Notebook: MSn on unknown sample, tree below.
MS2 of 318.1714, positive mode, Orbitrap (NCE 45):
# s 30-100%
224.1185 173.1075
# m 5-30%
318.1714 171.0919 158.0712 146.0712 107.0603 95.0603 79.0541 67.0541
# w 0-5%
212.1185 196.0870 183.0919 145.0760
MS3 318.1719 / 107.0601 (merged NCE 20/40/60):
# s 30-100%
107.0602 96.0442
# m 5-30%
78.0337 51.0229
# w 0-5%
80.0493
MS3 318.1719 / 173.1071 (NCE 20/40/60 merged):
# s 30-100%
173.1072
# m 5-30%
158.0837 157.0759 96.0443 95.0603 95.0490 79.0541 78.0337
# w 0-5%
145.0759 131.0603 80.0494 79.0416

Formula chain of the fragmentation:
C19H20N5+, minus C13H13N3 gives C6H7N2+
C19H20N5+, minus C8H7N3 gives C11H13N2+
ADDUCT	[M+H]+
FORMULA	C19H19N5
SMILES	c1ccc(N2CC3CCN(c4cnc5ccccc5n4)C3C2)nc1
NAME	2-[5-(pyridin-2-yl)-octahydropyrrolo[3,4-b]pyrrol-1-yl]quinoxaline
